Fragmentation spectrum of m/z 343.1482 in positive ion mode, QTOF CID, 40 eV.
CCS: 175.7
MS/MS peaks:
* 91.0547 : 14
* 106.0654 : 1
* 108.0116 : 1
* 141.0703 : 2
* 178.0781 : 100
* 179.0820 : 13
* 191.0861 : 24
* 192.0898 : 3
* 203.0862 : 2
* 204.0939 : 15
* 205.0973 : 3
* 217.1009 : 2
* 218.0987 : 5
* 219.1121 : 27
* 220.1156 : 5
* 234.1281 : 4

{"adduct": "[M+H]+", "formula": "C19H22N2O2S", "smiles": "CN(C)S(=O)(=O)NCC1CC2c3ccccc3C1c1ccccc12"}
